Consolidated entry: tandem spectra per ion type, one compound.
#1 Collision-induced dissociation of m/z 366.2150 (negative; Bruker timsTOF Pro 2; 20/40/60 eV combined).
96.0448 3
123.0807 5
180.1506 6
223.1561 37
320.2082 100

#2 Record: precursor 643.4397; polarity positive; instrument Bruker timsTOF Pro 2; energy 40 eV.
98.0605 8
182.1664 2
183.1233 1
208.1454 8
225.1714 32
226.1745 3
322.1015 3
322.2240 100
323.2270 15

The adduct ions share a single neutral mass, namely 321.2168 from 366.2150 as [M+HCOO]-, 321.2162 from 643.4397 as [2M+H]+.
{"formula": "C16H27N5O2", "fragments": "from the [M+HCOO]- precursor, 320.2082 C16H26N5O2-; 223.1561 C11H19N4O-; 180.1506 C10H18N3-; 96.0448 C5H6NO-", "smiles": "C1C(NC(=O)Nc2cnn(CC(C)C)c2C(C)C)CC(=O)N1C"}
